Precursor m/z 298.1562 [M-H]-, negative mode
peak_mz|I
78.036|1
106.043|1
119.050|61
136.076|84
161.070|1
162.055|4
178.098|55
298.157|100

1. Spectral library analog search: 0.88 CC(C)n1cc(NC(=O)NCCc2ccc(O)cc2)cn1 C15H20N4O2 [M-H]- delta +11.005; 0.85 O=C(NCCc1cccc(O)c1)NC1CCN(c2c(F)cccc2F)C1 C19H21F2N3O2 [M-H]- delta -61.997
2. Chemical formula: C17H21N3O2
3. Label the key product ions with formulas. 178.098 C9H12N3O-; 136.076 C8H10NO-; 119.050 C8H7O-
4. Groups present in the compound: phenol; urea; benzene ring; pyridine
5. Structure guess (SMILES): c1cc(O)ccc1CCNC(=O)NC(CC)c1ccncc1
6. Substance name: 3-[2-(4-hydroxyphenyl)ethyl]-1-[1-(pyridin-4-yl)propyl]urea
7. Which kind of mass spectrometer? Bruker timsTOF Pro 2
8. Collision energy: 20 eV
9. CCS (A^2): 170.7
